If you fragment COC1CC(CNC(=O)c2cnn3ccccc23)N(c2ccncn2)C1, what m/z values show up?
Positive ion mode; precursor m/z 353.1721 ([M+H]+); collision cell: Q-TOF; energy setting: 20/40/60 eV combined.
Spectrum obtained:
[145.0403, 1.00] <C8H5N2O+>;[353.1727, 0.51] <C18H21N6O2+>;
[235.1199, 0.12] <C11H15N4O2+>;[117.0456, 0.07] <C7H5N2+>;
[90.0347, 0.04] <C6H4N+>;[160.0877, 0.03] <C9H10N3+>;
[192.1139, 0.03] <C10H14N3O+>;[120.0567, 0.02] <C6H6N3+>
